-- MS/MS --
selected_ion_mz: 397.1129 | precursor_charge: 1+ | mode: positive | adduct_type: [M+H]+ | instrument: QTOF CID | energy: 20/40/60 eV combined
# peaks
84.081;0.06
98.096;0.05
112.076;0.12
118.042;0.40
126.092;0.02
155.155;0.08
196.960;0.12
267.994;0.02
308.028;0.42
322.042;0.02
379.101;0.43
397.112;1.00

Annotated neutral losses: H2O (water) to 379.101. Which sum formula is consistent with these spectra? C18H25BrN2O3. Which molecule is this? 1-[4-(5-bromo-2,3-dihydro-1-benzofuran-3-carbonyl)-2-methylpiperazin-1-yl]-2-methylpropan-2-ol. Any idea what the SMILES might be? CC1CN(C(=O)C2COc3ccc(Br)cc32)CCN1CC(C)(C)O.
